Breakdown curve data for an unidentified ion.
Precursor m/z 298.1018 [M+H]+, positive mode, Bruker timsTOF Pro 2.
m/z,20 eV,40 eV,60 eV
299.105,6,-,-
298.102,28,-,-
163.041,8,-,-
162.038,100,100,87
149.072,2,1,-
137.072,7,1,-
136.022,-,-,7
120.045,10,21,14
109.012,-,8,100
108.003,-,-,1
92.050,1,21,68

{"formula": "C16H15N3OS", "smiles": "Cc1ncccc1C(=O)NCCc1nc2ccccc2s1"}
